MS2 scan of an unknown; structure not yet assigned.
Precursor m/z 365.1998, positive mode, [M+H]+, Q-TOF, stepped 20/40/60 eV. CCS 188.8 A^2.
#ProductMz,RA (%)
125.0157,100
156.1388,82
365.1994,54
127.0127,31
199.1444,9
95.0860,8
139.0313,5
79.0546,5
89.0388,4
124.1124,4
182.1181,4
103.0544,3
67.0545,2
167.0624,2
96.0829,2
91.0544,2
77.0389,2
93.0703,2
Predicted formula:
C20H29ClN2O2
Annotation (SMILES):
COCC1(C2CCC2)CN(C(=O)NC(c2ccccc2Cl)C(C)C)C1
